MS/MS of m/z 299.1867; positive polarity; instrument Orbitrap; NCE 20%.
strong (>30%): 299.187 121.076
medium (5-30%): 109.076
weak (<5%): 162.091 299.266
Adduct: [M+H]+
Candidate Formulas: C17H22N4O (+0.2 ppm), C13H27FO6 (+0.9 ppm), C17H30S2 (+1.8 ppm); 8 CHNOPSFCl formulas within 5 ppm
Formula: C17H22N4O
Fragments: 162.091 C10H12NO+; 121.076 C7H9N2+; 109.076 C6H9N2+
Smiles: CC(=O)Nc1cccc(C(C)NCc2cnc3n2CCC3)c1
